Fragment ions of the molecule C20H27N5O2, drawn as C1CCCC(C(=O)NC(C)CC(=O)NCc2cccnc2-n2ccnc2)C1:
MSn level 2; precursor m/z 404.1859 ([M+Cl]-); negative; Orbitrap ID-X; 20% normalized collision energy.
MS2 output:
(335.079;7)
(336.082;100)
(368.210;71)
(404.187;20)
